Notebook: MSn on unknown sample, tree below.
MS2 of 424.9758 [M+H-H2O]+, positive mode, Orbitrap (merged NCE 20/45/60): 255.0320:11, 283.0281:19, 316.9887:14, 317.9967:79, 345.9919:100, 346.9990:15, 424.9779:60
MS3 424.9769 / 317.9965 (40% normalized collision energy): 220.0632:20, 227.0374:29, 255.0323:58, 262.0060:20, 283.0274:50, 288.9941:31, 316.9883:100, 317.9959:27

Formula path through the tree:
C17H11Cl2N2O5S+, minus C2H2ClNO2 gives C15H9ClNO3S+
Elemental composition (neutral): C17H12Cl2N2O6S
Can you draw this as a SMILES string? o1c(C(=O)c2ccc(Cl)cc2Cl)c(NC(N)=O)c2ccc(OS(C)(=O)=O)cc12
Identify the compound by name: Lirimilast
